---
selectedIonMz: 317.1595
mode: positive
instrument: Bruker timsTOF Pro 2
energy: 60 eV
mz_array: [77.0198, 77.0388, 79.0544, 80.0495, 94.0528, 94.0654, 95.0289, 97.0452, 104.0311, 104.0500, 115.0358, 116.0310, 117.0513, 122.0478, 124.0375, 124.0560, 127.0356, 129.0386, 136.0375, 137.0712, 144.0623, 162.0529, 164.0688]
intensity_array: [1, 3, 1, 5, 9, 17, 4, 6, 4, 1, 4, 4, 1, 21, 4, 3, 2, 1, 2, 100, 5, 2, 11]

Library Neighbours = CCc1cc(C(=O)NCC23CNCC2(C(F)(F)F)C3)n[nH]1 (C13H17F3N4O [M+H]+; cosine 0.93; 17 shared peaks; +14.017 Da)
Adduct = [M+H]+
Formula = C14H19F3N4O
Fragments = 164.0688 C7H9F3N+, 137.0712 C7H9N2O+, 122.0478 C6H6N2O+, 94.0654 C6H8N+, 94.0528 C5H6N2+
Groups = amide, secondary amine, piperidine, pyrrolidine, pyrazole, trifluoromethyl
Smiles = CC(C)c1cc(C(=O)NCC23CNCC2(C(F)(F)F)C3)n[nH]1
